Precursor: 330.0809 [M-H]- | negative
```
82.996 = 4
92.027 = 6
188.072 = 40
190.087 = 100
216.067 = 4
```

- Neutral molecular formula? C17H17NO4S
- Major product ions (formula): 216.067 C12H10NO3-, 190.087 C11H12NO2-, 188.072 C11H10NO2-, 92.027 C6H4O-, 82.996 C4H3S-
- Structure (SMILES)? O=C(O)C1CCCN1C(=O)c1cccc(OCc2cccs2)c1
- Which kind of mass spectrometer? Bruker timsTOF Pro 2
- CE: 40 eV
- CCS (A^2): 176.1
